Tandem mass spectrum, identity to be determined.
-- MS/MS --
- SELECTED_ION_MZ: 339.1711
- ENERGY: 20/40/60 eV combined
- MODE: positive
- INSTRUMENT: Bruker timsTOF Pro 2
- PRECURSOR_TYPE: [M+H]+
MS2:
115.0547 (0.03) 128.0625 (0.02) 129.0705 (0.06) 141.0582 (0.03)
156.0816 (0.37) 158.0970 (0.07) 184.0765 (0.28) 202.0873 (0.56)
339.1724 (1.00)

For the [M+H]+ case the neutral comes to 339.1711 - 1.0073 = 338.1638 Da.
Tolerance 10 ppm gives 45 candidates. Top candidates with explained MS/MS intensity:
C20H22N2O3 +2.3 ppm, 100%
C10H20F2N8O3 +3.5 ppm, 94%
C14H23N6O2P +5.4 ppm, 100%
C13H19FN8O2 +6.9 ppm, 100%
Parsimony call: C20H22N2O3 (+2.3 ppm, RDBE 11) beats C14H23N6O2P, which covers the fragments equally but needs more heteroatom kinds.
MS2 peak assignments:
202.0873 C12H12NO2+, loss of C8H11NO
184.0765 C12H10NO+, loss of C8H13NO2
158.0970 C11H12N+, loss of C9H11NO3
156.0816 C11H10N+, loss of C9H13NO3
141.0582 C10H7N+, loss of C10H16NO3
Possible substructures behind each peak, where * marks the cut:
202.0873 *OC(=O)c1cc2ccc(C)cc2nc1C
184.0765 *C(=O)c1cc2ccc(C)cc2nc1C
158.0970 *c1cc2ccc(C)cc2nc1C
156.0816 *c1cc2ccc(C)cc2nc1C
Identity: (1-cyclopropyl-5-oxopyrrolidin-3-yl)methyl 2,7-dimethylquinoline-3-carboxylate, C20H22N2O3, structure Cc1ccc2cc(C(=O)OCC3CC(=O)N(C4CC4)C3)c(C)nc2c1.
